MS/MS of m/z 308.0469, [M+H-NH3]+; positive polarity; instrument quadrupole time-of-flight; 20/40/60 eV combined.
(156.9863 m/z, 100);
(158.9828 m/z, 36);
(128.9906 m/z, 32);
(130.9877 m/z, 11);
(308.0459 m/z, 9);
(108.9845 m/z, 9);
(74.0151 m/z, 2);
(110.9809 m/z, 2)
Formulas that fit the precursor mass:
C13H13ClF4N2O (+2.8 ppm), C7H15ClF2N4O6 (+4.2 ppm), C19H8N4O2 (+4.5 ppm), C7H16Cl2F2N6O2 (-5.6 ppm), C12H21Cl2F3S (-9.7 ppm); 92 CHNOPSFCl formulas within 10 ppm
Chemical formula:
C13H13ClF4N2O
Name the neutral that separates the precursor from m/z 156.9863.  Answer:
C6H8F3N
Structure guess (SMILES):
NC1CCC(C(F)(F)F)N(C(=O)c2ccc(Cl)cc2F)C1
Identify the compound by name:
1-(4-chloro-2-fluorobenzoyl)-6-(trifluoromethyl)piperidin-3-amine
